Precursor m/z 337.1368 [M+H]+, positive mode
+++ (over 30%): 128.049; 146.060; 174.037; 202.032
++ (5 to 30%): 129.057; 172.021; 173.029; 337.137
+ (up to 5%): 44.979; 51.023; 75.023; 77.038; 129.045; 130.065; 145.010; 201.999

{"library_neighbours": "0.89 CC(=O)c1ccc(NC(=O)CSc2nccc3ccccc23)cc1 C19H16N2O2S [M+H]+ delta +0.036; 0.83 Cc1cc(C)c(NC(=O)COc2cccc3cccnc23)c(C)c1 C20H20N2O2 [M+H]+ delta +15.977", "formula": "C20H20N2OS", "fragments": "202.032 C11H8NOS+, 174.037 C10H8NS+, 173.029 C10H7NS+, 146.060 C9H8NO+, 128.049 C9H6N+", "name": "2-(1-isoquinolinylsulfanyl)-N-mesitylacetamide", "smiles": "c1cnc(SCC(=O)Nc2c(C)cc(C)cc2C)c2ccccc12", "instrument": "Orbitrap ID-X, MSn scans merged into one pseudo-MS2", "collision_energy": "stepped or merged NCE 15/20/40/60"}
